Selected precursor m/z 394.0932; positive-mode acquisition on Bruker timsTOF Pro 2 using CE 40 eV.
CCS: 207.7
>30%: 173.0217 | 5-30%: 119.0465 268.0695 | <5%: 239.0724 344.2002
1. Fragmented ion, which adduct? [M+Na]+
2. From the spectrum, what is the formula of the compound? C19H18ClN3O3
3. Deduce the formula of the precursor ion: C19H18ClN3NaO3+
4. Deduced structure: c1(OC)cc(C(=O)Nc2ccn(C)n2)ccc1OCc1ccccc1Cl
